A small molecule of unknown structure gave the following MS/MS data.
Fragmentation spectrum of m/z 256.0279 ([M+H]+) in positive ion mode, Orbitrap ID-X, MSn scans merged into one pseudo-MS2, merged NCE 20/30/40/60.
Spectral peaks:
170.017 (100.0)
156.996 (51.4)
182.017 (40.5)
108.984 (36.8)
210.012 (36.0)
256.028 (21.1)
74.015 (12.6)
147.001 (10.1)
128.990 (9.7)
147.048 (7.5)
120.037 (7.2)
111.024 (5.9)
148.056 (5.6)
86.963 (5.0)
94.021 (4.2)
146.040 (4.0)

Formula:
C10H7ClFN3O2
Please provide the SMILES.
Cc1c(C(=O)O)nnn1-c1ccc(F)c(Cl)c1
